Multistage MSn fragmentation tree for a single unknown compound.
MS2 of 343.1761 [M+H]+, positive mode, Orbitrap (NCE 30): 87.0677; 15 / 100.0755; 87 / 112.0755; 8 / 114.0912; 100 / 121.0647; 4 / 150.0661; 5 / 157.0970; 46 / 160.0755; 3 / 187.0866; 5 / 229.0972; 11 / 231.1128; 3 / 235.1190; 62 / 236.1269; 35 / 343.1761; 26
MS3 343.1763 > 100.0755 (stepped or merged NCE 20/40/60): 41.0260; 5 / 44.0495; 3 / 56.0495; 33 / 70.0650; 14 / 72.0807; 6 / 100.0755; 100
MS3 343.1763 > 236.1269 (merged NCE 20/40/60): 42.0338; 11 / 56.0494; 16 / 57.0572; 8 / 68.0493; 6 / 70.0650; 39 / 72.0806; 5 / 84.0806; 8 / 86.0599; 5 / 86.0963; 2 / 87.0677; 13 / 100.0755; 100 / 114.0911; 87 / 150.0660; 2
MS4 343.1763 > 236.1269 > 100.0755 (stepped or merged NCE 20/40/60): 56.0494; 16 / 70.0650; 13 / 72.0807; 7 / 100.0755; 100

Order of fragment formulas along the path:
C18H23N4O3+ -(C13H13N3O2)-> C5H10NO+
Elemental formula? C18H22N4O3. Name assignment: 5-(2-Morpholin-4-yl-ethylamino)-2-o-tolyloxymethyl-oxazole-4-carbonitrile. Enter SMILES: Cc1ccccc1OCc1nc(C#N)c(NCCN2CCOCC2)o1.
